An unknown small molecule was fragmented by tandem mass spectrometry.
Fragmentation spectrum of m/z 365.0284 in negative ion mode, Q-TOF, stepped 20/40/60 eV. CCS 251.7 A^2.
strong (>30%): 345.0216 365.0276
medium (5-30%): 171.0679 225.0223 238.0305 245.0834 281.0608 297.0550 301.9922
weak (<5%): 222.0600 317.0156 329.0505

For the [M-H]- case the neutral comes to 365.0284 + 1.0073 = 366.0357 Da.
Tolerance 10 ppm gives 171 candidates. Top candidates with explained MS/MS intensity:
C7H14Cl2F2N8OS +0.1 ppm, 100%
C8H11F5N6OS2 +0.2 ppm, 96%
C12H15FN2O6S2 +0.3 ppm, 96%
C15H12ClFN4O2S +0.9 ppm, 100%
C14H12FN4O3PS +1.4 ppm, 96%
Fragment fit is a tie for C15H12ClFN4O2S and C7H14Cl2F2N8OS. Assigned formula C15H12ClFN4O2S (+0.9 ppm, RDBE 11).
Peak-by-peak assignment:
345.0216 C15H10ClN4O2S-, loss of hydrogen fluoride (FH)
329.0505 C15H10FN4O2S-, loss of hydrogen chloride (ClH)
171.0679 C9H7N4-, loss of C6H4ClFO2S
Fragment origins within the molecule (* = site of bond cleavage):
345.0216 *c1cccc(Cl)c1S(=O)(=O)Nc1cccc(-c2n[nH]c(C)n2)c1
329.0505 *c1cccc(F)c1S(=O)(=O)Nc1cccc(-c2n[nH]c(C)n2)c1
171.0679 *Nc1cccc(-c2n[nH]c(C)n2)c1
Taken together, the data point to Cc1nc(-c2cccc(NS(=O)(=O)c3c(F)cccc3Cl)c2)n[nH]1 (C15H12ClFN4O2S).
